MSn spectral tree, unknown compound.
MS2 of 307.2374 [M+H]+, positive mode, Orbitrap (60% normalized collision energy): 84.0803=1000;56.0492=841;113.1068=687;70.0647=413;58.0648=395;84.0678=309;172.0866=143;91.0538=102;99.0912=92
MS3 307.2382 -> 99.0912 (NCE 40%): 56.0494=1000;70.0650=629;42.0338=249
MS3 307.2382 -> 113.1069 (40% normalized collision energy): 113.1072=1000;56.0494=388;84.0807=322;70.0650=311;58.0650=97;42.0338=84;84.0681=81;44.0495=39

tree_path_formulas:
C18H31N2O2+ -(C13H20O2)-> C5H11N2+
C18H31N2O2+ -(C12H18O2)-> C6H13N2+
Neutral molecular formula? C18H30N2O2
Suggested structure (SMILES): Cc1ccc(C(C)C)c(OCCOCCN2CCNCC2)c1
